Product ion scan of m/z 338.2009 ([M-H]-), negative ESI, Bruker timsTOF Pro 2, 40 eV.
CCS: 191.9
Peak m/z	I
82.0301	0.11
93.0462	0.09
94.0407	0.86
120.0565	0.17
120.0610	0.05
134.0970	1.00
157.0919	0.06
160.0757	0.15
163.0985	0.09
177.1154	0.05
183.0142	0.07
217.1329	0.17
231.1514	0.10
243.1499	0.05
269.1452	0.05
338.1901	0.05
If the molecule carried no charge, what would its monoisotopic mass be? 339.2059
What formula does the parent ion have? C19H24N5O-
Main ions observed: 231.1514 C14H19N2O-, 177.1154 C9H13N4-, 157.0919 C11H11N-, 120.0565 C6H6N3-, 94.0407 C4H4N3-, 93.0462 C5H5N2-, 82.0301 C4H4NO-
Identify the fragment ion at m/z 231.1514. C14H19N2O-
The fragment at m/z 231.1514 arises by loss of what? C5H5N3
MolecularFormula: C19H25N5O
Unsaturation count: 10
What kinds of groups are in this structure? amide, tertiary amine, aniline nitrogen, benzene ring, piperazine
Assigned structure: Cc1cc(C)c(NC(=O)CN2CCN(c3cnccn3)CC2)c(C)c1
